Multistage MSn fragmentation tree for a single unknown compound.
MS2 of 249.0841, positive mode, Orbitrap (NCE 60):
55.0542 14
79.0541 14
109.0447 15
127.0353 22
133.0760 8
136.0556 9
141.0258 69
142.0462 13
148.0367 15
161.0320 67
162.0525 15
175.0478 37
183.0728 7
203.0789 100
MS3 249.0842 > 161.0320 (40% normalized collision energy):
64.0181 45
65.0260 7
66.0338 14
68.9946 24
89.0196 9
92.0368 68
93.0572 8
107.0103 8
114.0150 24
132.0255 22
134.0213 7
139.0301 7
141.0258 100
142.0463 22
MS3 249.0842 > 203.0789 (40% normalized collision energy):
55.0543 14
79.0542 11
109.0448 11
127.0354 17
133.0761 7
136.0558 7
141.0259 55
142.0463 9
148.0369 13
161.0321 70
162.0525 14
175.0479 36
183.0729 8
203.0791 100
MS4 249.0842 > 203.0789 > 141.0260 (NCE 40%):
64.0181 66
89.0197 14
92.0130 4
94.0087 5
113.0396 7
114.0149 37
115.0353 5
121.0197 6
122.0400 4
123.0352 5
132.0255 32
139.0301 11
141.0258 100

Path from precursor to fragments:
C10H12F3N2O2+ -(C4H8O2)-> C6H4F3N2+
C10H12F3N2O2+ -(CH2O2)-> C9H10F3N2+ -(C3H7F)-> C6H3F2N2+
What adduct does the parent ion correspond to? [M+H]+. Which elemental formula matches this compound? C10H11F3N2O2. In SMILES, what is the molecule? C1CCCc2c(C(F)(F)F)nn(CC(=O)O)c21.
